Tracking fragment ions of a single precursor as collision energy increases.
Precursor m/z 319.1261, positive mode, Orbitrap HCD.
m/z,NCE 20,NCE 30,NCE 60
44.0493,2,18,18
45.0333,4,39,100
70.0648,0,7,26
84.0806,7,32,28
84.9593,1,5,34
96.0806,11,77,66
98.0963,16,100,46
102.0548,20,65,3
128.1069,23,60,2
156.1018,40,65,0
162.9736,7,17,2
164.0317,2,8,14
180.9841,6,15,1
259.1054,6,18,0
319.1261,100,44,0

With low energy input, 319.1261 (C14H18F3N2O3+) is the prominent product ion; with high energy input, 45.0333 (C2H5O+) is.
Which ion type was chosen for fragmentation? [M+H]+
Which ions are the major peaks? 259.1054 C12H14F3N2O+; 164.0317 C6H5F3NO+; 156.1018 C8H14NO2+; 128.1069 C7H14NO+; 102.0548 C4H8NO2+; 98.0963 C6H12N+; 96.0806 C6H10N+; 84.0806 C5H10N+
From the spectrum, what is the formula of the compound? C14H17F3N2O3
2D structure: COCC(=O)N1CCC(COc2cccc(C(F)(F)F)n2)C1
